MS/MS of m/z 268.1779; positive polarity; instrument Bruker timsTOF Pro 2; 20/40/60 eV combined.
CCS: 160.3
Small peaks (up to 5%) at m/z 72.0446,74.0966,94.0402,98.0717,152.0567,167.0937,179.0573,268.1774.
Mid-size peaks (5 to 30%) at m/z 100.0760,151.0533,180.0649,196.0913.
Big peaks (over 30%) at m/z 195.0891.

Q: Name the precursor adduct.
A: [M+H]+
Q: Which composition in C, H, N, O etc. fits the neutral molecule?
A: C12H21N5O2
Q: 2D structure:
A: CCN(CC)C(=O)Nc1c(OC)ncnc1N(C)C
